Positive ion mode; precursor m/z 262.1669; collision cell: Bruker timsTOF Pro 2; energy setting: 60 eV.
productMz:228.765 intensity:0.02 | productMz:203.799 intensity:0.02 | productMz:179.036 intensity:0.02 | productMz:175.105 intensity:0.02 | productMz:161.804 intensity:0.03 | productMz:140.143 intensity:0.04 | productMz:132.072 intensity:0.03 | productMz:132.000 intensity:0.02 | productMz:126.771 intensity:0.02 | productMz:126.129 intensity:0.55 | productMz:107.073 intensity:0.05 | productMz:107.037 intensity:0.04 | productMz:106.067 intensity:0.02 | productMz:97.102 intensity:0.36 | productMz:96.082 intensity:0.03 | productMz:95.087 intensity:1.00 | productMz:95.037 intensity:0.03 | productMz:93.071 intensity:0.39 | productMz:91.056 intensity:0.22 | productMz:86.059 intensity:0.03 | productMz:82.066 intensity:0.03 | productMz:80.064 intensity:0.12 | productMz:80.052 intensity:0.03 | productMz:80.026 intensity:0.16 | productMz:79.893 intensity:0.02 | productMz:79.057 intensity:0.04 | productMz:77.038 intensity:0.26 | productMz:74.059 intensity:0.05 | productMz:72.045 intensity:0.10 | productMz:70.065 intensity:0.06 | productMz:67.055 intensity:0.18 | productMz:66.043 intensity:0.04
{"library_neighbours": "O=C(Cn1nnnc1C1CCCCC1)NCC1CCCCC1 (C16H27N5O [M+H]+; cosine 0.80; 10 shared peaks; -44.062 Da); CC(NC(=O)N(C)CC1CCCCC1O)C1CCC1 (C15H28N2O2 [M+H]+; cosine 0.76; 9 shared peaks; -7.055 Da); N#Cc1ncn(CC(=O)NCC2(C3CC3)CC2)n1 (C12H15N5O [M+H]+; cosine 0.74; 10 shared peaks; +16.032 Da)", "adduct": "[M+H]+", "formula": "C13H19N5O", "smiles": "CC1CCC(N(C)C(=O)Cn2cnc(C#N)n2)CC1"}
